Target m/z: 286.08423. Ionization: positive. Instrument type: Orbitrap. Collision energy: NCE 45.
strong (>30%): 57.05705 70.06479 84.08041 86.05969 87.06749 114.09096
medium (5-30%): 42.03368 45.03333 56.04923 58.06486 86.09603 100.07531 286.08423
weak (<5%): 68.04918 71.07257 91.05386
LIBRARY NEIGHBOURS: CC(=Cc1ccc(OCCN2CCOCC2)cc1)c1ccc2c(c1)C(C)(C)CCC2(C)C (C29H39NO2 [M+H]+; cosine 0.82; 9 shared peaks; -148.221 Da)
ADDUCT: [M+H]+
NEUTRAL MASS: 285.0768
FORMULA: C13H16ClNO4
FRAGMENTS: 114.09096 C6H12NO+, 87.06749 C4H9NO+, 86.05969 C4H8NO+, 84.08041 C5H10N+, 70.06479 C4H8N+, 57.05705 C3H7N+, 56.04923 C3H6N+, 42.03368 C2H4N+
GROUPS: carboxylic acid, tertiary amine, benzene ring, morpholine, aryl chloride
SMILES: O=C(O)c1ccc(OCCN2CCOCC2)c(Cl)c1
